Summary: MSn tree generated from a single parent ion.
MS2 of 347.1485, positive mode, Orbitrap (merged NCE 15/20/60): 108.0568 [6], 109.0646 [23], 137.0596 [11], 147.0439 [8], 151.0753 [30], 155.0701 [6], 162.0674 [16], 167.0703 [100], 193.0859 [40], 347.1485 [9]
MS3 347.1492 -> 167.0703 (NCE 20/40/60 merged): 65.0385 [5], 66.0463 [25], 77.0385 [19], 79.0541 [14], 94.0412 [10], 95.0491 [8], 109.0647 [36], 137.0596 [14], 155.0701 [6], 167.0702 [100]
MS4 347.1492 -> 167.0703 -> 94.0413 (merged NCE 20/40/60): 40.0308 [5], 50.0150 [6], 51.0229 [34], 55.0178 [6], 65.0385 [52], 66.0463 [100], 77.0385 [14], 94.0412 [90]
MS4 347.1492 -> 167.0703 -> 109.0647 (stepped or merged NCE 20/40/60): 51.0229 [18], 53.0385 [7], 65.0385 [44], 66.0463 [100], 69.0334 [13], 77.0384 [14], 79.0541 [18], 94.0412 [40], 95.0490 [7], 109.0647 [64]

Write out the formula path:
C19H23O6+ -(C10H12O3)-> C9H11O3+ -(C3H5O2)-> C6H6O+
C19H23O6+ -(C10H12O3)-> C9H11O3+ -(C2H2O2)-> C7H9O+
{"adduct": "[M+H]+", "formula": "C19H22O6", "smiles": "COc1cc(OC)c2c(c1)OC(c1ccc(OC)c(OC)c1)C(O)C2", "name": "Catechin tetramethylether"}
